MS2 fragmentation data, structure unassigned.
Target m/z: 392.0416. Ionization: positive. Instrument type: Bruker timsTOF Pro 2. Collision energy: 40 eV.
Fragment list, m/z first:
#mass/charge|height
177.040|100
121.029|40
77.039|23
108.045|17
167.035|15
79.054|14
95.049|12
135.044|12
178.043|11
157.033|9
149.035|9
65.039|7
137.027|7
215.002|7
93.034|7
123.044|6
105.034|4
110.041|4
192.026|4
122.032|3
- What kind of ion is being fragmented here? [M+H]+
- Neutral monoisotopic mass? 391.0337
- Single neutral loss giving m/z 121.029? C8H8F3NO4S
- Anyone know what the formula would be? C15H12F3NO6S
- functional_groups: carboxylic acid, methoxy, aniline nitrogen, sulfonamide, benzene ring, trifluoromethyl
- Translate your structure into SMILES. COc1ccc(C(=O)O)cc1S(=O)(=O)Nc1ccccc1OC(F)(F)F
- What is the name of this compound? 4-methoxy-3-{[2-(trifluoromethoxy)phenyl]sulfamoyl}benzoic acid
